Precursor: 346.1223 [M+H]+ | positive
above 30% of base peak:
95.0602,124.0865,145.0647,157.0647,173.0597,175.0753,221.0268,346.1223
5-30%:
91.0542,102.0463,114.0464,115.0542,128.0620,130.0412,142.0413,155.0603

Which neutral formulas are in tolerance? C17H19N3O3S (+0.9 ppm), C10H19N9OS2 (-1.1 ppm), C17H17ClFN5 (-1.8 ppm), C20H15F4N (+2.8 ppm); 36 CHNOPSFCl formulas within 5 ppm
Formula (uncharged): C17H19N3O3S
Tentative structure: COc1ccc(S(=O)(=O)N(C)Cc2cnn(C)c2)c2ccccc12
Instrument: Orbitrap ID-X, MSn scans merged into one pseudo-MS2
Collision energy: merged NCE 20/30/40/60
